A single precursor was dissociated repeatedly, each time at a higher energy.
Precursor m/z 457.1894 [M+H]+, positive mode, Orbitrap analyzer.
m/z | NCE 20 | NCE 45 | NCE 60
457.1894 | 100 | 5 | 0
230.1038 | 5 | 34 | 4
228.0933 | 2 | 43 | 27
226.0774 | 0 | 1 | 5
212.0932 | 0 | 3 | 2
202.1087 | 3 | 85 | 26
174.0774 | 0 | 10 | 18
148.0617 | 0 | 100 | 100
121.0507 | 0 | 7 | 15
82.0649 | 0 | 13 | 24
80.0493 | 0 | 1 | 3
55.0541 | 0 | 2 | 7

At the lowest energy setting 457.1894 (C24H22FN8O+) is the base peak; at the highest, 148.0617 (C6H6N5+) is.
Major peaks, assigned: 230.1038 C11H12N5O+, 228.0933 C13H11FN3+, 202.1087 C10H12N5+, 174.0774 C8H8N5+, 148.0617 C6H6N5+, 121.0507 C5H5N4+, 82.0649 C5H8N+
Assigned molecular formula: C24H21FN8O
What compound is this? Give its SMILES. C1(C(=O)Nc2ccc3nc(-c4cccc(F)c4)[nH]c3c2)CCN(c2ccc3nncn3n2)CC1
